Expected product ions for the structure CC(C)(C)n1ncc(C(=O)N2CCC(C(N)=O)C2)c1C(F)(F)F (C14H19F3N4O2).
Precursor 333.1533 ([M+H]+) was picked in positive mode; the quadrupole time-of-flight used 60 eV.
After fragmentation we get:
Mz 163.0120 Int 100 = C5H2F3N2O+; Mz 143.0062 Int 22; Mz 115.9951 Int 4; Mz 115.0875 Int 3 = C5H11N2O+; Mz 98.0612 Int 25 = C5H8NO+; Mz 87.0052 Int 15; Mz 86.0614 Int 6 = C4H8NO+; Mz 70.0664 Int 3 = C4H8N+
CCS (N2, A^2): 171.2
